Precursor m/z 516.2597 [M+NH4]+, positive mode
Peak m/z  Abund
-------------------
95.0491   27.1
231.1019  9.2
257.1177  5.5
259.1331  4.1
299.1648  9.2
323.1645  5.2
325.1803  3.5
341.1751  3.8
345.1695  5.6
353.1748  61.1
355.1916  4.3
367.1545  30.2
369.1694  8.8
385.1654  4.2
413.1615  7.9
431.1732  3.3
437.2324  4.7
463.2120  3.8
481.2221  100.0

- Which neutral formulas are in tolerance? C28H34O8 (+1.0 ppm), C13H37F2N10O2PS2 (+2.1 ppm), C18H35FN6O7S (-2.7 ppm), C22H36F2O10 (-3.6 ppm), C17H27F5N10O2 (+4.0 ppm); 136 CHNOPSFCl formulas within 5 ppm
- Molecular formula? C28H34O8
- Instrument: Orbitrap ID-X
- Which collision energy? NCE 20%
